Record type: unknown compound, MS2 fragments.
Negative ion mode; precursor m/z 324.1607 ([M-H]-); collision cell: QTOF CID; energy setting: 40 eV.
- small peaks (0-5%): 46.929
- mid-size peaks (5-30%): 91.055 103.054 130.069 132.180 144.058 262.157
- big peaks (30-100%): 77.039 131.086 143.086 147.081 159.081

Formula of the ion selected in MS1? C20H22NO3-. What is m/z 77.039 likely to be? C6H5-. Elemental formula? C20H23NO3. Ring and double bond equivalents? 10. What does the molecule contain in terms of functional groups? carboxylic acid; alcohol; tertiary amine; benzene ring; piperidine. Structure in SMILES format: OCC1CN(Cc2ccccc2C(=O)O)CCC1c1ccccc1. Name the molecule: rac-2-{[(3R,4R)-3-(hydroxymethyl)-4-phenylpiperidin-1-yl]methyl}benzoic acid.
